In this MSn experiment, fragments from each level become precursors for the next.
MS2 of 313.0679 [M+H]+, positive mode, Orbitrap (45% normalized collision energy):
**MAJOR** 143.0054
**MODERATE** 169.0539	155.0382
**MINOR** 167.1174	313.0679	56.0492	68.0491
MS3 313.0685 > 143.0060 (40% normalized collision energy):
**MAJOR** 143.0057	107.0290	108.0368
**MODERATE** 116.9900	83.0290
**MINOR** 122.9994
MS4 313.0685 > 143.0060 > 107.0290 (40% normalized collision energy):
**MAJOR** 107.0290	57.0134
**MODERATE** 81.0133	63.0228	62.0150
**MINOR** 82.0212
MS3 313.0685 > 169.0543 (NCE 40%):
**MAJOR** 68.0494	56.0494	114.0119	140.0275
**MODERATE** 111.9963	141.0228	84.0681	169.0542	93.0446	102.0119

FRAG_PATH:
C13H15ClFN4S+ -(C6H10N4S)-> C7H5ClF+ -(ClH)-> C7H4F+
C13H15ClFN4S+ -(C7H6ClF)-> C6H9N4S+
1. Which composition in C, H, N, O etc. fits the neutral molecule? C13H14ClFN4S
2. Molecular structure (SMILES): Fc1cccc(Cl)c1CN1CCN(c2cnsn2)CC1
